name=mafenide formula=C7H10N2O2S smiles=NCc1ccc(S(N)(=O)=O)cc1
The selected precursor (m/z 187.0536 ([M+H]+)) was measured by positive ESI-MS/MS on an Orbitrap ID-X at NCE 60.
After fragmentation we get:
> 46.9949;22
> 61.0105;17
> 62.0183;33
> 62.9897;35
> 63.9850;24
> 79.0540;14
> 106.0650;100
> 107.0490;28
